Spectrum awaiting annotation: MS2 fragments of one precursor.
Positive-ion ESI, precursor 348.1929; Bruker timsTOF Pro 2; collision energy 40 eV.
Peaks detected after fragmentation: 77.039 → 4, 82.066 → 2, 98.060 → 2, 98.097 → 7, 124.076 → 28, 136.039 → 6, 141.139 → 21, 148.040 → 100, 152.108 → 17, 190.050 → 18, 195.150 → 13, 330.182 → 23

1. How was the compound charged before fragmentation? [M+H]+
2. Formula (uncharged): C18H25N3O4
3. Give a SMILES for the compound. c1ccc2c(c1)oc(=O)n2CCC(=O)N1CCN(CC(C)(C)O)CC1
